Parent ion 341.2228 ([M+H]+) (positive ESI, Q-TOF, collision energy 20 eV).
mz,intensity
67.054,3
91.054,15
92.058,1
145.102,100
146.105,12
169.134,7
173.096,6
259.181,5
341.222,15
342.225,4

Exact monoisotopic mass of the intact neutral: 340.2151
Ion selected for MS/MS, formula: C21H29N2O2+
What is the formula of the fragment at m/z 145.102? C11H13+
Molecular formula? C21H28N2O2
Which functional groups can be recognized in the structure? amide; benzene ring; piperazine
Which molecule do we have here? 1-(1-benzylcyclobutanecarbonyl)-4-cyclobutanecarbonylpiperazine
Molecular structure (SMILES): O=C(C1CCC1)N1CCN(C(=O)C2(Cc3ccccc3)CCC2)CC1
